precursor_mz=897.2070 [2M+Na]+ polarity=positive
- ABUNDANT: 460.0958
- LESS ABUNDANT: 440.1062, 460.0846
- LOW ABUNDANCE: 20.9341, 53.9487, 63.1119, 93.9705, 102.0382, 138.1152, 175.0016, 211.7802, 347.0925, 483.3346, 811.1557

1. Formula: C19H23N3O5S2
2. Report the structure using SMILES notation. CNS(=O)(=O)c1ccc(C)c(C(=O)N2CCc3c(cccc3S(=O)(=O)NC)C2)c1
3. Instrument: Bruker timsTOF Pro 2
4. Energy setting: 60 eV
5. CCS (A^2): 271.1
